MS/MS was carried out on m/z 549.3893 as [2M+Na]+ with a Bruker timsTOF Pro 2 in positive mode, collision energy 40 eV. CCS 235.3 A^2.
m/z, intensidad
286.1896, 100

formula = C15H25N3O
fragments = 286.1896 C15H25N3NaO+
